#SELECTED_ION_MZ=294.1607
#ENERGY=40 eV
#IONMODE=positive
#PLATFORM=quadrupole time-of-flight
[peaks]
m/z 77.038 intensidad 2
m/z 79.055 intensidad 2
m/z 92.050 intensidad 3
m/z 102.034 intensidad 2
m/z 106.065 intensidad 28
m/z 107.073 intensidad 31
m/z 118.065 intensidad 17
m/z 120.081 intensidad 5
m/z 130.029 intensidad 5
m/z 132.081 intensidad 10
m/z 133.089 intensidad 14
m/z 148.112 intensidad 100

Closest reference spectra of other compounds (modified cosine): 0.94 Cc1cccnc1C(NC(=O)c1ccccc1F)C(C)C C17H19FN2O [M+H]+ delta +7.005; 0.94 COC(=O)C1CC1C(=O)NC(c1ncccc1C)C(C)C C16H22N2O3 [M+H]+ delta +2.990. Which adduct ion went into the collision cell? [M+H]+. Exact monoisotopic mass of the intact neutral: 293.1528. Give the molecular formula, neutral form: C18H19N3O. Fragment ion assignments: 148.112 C10H14N+; 107.073 C7H9N+; 106.065 C7H8N+. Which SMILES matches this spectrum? Cc1cccnc1C(NC(=O)c1cccc(C#N)c1)C(C)C. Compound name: 3-cyano-N-[2-methyl-1-(3-methylpyridin-2-yl)propyl]benzamide.
